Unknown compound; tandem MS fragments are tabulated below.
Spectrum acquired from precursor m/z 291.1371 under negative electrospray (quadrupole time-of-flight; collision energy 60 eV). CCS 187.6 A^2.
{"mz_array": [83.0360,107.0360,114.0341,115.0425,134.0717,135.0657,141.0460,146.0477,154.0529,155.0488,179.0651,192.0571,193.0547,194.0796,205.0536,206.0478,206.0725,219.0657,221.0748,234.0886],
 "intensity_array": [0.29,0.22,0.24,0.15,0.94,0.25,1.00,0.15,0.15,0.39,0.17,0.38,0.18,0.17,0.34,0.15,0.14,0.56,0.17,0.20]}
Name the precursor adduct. [M-H]-
Formula, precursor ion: C16H15N6-
Write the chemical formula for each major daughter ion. 146.0477 C6H4N5-; 115.0425 C8H5N-; 114.0341 C8H4N-
What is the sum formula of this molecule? C16H16N6
List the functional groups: aniline nitrogen, benzene ring, indole, pyrimidine
Resolved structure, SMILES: CCCc1cc(Nc2ccc3[nH]ccc3c2)n2ncnc2n1
